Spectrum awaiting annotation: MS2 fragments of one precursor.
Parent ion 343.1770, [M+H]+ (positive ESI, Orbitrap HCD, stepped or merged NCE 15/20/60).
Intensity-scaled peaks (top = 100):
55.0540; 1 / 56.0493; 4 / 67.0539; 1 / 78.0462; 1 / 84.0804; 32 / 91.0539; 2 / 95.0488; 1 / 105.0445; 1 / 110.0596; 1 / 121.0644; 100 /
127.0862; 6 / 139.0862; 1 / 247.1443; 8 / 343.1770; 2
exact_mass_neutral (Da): 342.1692. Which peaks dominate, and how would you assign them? 247.1443 C14H19N2O2+, 121.0644 C8H9O+, 84.0804 C5H10N+. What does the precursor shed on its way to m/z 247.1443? C4H4N2O. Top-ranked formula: C18H22N4O3. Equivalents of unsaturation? 10. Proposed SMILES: COc1ccc(CNC(=O)N2CCCC(Oc3cnccn3)C2)cc1.
